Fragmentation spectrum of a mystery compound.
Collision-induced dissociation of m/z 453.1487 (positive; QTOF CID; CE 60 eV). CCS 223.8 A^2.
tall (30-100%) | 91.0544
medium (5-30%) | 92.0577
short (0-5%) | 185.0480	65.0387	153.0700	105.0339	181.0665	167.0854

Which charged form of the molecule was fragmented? [M+H]+
Which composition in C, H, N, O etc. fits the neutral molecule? C24H24N2O5S
Suggested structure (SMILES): c1cc(NC(=O)c2cccc(S(=O)(=O)N3CCOCC3)c2)ccc1OCc1ccccc1
